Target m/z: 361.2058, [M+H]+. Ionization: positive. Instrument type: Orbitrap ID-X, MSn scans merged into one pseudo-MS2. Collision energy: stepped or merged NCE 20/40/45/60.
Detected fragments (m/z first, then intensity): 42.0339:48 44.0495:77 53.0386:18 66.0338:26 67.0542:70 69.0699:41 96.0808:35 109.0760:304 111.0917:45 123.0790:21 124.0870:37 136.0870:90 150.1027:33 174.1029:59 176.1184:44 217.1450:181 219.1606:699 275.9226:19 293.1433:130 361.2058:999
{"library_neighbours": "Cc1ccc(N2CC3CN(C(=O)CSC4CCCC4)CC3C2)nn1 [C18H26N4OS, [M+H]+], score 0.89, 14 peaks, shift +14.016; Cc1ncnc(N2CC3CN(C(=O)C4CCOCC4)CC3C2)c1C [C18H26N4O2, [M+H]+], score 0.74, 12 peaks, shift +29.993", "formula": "C19H28N4OS", "fragments": "219.1606 C12H19N4+, 217.1450 C12H17N4+, 109.0760 C6H9N2+", "smiles": "Cc1ncnc(N2CC3CN(C(=O)CSC4CCCC4)CC3C2)c1C"}
